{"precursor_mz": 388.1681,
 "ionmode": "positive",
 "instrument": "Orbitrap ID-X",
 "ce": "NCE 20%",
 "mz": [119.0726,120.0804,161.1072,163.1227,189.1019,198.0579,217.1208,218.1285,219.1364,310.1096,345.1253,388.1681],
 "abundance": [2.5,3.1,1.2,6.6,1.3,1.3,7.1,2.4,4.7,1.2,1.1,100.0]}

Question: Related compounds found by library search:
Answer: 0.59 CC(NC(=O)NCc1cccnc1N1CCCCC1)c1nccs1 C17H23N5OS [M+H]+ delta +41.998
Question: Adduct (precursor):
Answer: [M+H]+
Question: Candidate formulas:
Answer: C21H18FN7 (+0.1 ppm), C20H25N3O3S (-2.2 ppm), C20H28ClF2NS (+2.4 ppm), C12H24ClF2N7O3 (+2.8 ppm); 49 CHNOPSFCl formulas within 5 ppm
Question: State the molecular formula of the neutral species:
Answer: C20H25N3O3S
Question: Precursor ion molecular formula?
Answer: C20H26N3O3S+
Question: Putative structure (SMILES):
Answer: Cc1ccc(C)c(S(=O)(=O)NCC(=O)N2CCN(c3ccccc3)CC2)c1
